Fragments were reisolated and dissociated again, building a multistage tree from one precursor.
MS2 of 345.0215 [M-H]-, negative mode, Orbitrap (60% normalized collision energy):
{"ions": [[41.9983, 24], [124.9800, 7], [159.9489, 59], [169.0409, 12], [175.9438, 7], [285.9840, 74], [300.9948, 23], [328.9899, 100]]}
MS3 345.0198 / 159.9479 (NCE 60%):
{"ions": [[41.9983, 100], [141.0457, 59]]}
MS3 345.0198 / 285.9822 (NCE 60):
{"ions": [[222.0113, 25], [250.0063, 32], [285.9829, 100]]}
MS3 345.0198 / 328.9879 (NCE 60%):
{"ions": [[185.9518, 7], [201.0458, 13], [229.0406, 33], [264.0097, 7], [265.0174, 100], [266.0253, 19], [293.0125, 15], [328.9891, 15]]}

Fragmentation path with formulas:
C17H11Cl2N2O2-, minus C11H9N2O gives C6H2Cl2O-
C17H11Cl2N2O2-, minus C2H5NO gives C15H6Cl2NO-
C17H11Cl2N2O2-, minus CH4 gives C16H7Cl2N2O2-
Q: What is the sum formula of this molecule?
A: C17H12Cl2N2O2
Q: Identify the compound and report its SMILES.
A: COc1c(Cl)cc(C(=O)Nc2cccc3ncccc23)cc1Cl
